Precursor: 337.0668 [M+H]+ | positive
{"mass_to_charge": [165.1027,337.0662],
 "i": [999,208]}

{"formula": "C14H17BrN4O", "fragments": "165.1027 C9H13N2O+", "groups": "amide, pyridine, pyrazole, aryl bromide", "smiles": "Cn1cc(C(=O)Nc2ccncc2Br)c(C(C)(C)C)n1", "name": "N-(3-bromopyridin-4-yl)-3-tert-butyl-1-methyl-1H-pyrazole-4-carboxamide", "instrument": "Bruker timsTOF Pro 2", "collision_energy": "20 eV"}
